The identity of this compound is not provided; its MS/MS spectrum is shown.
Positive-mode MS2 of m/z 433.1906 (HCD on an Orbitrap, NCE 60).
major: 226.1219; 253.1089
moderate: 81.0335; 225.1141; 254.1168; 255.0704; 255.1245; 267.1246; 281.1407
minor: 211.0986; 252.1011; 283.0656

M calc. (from [M+H]+): 433.1906 - 1.0073 = 432.1833 Da
How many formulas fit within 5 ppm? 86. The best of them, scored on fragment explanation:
C12H30FN8O4PS +0.2 ppm, 97%
C21H28N4O4S +0.5 ppm, 100%
C20H26FN6O2P -1.3 ppm, 99%
C21H26ClFN6O -1.7 ppm, 99%
The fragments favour C21H28N4O4S (+0.5 ppm; RDBE 10).
Main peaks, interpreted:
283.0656 C14H11N4OS+, loss of C7H18O3
281.1407 C16H17N4O+, loss of C5H12O3S
267.1246 C15H15N4O+, loss of C6H14O3S
255.1245 C14H15N4O+, loss of C7H14O3S
255.0704 C13H11N4S+, loss of C8H18O4
253.1089 C14H13N4O+, loss of C7H16O3S
225.1141 C13H13N4+, loss of C8H16O4S
The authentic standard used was RIP2 kinase inhibitor 2, C21H28N4O4S, SMILES COCCOc1cc2nccc(Nc3n[nH]c(C)c3C)c2cc1S(=O)(=O)C(C)(C)C.
